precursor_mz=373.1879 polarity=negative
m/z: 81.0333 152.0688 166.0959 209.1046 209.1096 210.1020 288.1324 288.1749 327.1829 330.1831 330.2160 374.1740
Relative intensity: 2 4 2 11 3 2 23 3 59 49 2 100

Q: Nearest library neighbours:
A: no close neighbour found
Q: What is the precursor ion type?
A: [M+HCOO]-
Q: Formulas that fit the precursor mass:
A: C18H24N4O2 (-0.7 ppm), C10H25FN6O5 (+8.1 ppm), C10H29ClN8S (-8.4 ppm); 29 CHNOPSFCl formulas within 10 ppm
Q: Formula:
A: C18H24N4O2
Q: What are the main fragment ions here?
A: 327.1829 C18H23N4O2-; 209.1046 C9H13N4O2-
Q: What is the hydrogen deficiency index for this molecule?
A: 9
Q: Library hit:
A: 1-[2-(3-methylphenyl)ethyl]-3-{1-[(oxolan-2-yl)methyl]-1H-pyrazol-4-yl}urea
Q: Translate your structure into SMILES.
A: Cc1cccc(CCNC(=O)Nc2cnn(CC3CCCO3)c2)c1
Q: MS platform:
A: Bruker timsTOF Pro 2
Q: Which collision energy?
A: 20 eV
Q: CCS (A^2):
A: 198.3
